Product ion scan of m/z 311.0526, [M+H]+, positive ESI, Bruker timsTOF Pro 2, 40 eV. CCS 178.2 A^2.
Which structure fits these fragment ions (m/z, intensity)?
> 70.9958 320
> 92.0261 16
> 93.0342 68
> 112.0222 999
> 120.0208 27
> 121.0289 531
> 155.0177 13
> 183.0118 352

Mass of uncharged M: 310.0446
What's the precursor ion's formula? C13H15N2O3S2+
Which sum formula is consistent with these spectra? C13H14N2O3S2
Present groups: amide; sulfone; benzene ring; thiazole
Give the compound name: 4-methanesulfonyl-N-[(2-methyl-1,3-thiazol-4-yl)methyl]benzamide
Any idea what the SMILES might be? Cc1nc(CNC(=O)c2ccc(S(C)(=O)=O)cc2)cs1
